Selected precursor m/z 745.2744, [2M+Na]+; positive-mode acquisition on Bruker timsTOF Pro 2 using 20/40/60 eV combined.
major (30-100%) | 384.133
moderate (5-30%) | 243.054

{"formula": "C18H20FN3O4", "smiles": "O=C(O)CN(C(=O)Cc1ccn(-c2ccc(F)cc2)n1)C1CCOCC1"}
